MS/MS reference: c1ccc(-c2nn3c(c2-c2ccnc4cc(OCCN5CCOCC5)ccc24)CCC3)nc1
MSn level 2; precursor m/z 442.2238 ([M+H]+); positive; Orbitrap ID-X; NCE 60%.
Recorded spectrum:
m=114.0912 i=100 <C6H12NO+>, m=70.0649 i=13 <C4H8N+>, m=84.0805 i=5 <C5H10N+>, m=42.0338 i=2 <C2H4N+>, m=86.0961 i=2 <C5H12N+>
